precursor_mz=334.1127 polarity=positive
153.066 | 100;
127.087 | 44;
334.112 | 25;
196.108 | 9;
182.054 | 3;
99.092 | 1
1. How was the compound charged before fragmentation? [M+H]+
2. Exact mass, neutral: 333.1049
3. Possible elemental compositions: C12H14F3N5O3 (+1.6 ppm), C15H13F2N5O2 (+5.1 ppm), C8H21FN5O4PS (+5.5 ppm); 65 CHNOPSFCl formulas within 10 ppm
4. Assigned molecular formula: C12H14F3N5O3
5. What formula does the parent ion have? C12H15F3N5O3+
6. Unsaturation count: 7
7. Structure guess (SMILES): CC(C)c1cc(NC(=O)NC(C)c2nc(C(F)(F)F)no2)no1
8. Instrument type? Bruker timsTOF Pro 2
9. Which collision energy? 20 eV
10. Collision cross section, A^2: 173.6
